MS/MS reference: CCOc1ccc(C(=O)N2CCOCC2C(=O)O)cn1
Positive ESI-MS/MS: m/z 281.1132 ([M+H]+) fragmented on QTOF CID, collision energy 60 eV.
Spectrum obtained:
|Peak m/z|norm. int.|Ion|
|-----|-----|-----|
|70.029|9|C3H4NO+|
|77.026|4|C5H3N+|
|77.039|10||
|78.034|36|C5H4N+|
|79.055|7||
|80.050|8|C5H6N+|
|84.045|4|C4H6NO+|
|86.060|17|C4H8NO+|
|94.029|75|C5H4NO+|
|94.065|4|C6H8N+|
|96.045|4|C5H6NO+|
|106.029|10|C6H4NO+|
|106.066|11|C7H8N+|
|122.025|100|C6H4NO2+|
|124.040|13|C6H6NO2+|
|130.050|9|C5H8NO3+|
|134.060|4|C8H8NO+|
|136.077|5||
|140.035|20|C6H6NO3+|
|149.035|6|C7H5N2O2+|
Ion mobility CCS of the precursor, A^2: 165.7
